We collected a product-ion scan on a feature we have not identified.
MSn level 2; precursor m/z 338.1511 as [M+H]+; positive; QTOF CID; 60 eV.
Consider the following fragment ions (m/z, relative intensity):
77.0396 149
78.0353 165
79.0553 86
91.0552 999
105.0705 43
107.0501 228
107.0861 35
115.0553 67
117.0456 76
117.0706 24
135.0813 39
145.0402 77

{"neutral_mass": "337.1426", "precursor_ion": "C19H20N3O3+", "fragments": "107.0501 C7H7O+; 91.0552 C7H7+; 78.0353 C5H4N+", "formula": "C19H19N3O3", "smiles": "c1ccc(CNC(=O)c2c(-c3ccccn3)noc2C)c(OCC)c1"}
